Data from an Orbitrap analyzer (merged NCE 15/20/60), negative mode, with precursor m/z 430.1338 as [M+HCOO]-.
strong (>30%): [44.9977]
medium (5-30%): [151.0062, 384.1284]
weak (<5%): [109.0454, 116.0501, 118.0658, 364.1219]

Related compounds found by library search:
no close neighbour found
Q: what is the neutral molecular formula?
C21H21ClFN3O
Which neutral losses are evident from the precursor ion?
CH2O2 (formic acid from the adduct) to 384.1284
Best-matching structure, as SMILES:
N#Cc1cc(Cl)ccc1N1CCC(C(=O)NCCc2ccccc2F)CC1
